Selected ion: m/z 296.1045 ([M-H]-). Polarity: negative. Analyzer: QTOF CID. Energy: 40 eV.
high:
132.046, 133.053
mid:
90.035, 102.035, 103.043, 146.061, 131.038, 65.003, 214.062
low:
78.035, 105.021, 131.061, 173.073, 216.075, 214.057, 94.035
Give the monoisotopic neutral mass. 297.1113
What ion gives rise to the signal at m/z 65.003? C4HO-
Which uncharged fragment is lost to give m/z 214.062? C5H6O
Which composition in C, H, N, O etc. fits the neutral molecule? C16H15N3O3
Moieties: amide, pyridine, furan
Candidate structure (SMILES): Cc1noc2nc(C3CC3)cc(C(=O)NCc3ccco3)c12
